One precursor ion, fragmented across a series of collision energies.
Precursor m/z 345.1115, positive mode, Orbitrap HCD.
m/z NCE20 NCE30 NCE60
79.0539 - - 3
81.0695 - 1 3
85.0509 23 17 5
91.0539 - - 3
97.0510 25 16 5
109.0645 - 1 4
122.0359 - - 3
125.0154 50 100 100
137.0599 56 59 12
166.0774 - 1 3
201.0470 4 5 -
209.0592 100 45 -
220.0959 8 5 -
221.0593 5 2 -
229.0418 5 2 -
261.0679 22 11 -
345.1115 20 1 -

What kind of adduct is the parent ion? [M+H]+
What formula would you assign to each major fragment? 261.0679 C15H14ClO2+, 137.0599 C8H9O2+, 125.0154 C7H6Cl+, 97.0510 C3H5N4+, 85.0509 C2H5N4+
Deduce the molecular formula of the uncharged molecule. C17H17ClN4O2
What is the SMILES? COc1cccc(CNc2ncn[nH]2)c1OCc1ccc(Cl)cc1
